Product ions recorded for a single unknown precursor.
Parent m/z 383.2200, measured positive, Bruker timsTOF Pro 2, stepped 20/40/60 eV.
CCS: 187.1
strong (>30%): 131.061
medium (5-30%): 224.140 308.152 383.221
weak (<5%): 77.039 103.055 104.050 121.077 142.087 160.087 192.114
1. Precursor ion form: [M+H]+
2. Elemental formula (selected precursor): C20H27N6O2+
3. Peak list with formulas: 308.152 C17H18N5O+; 224.140 C11H18N3O2+; 160.087 C9H10N3+; 131.061 C8H7N2+
4. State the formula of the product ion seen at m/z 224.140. C11H18N3O2+
5. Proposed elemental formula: C20H26N6O2
6. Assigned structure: COCCN1C(=O)CC(CNCc2cccc3cn[nH]c23)C1c1cnn(C)c1
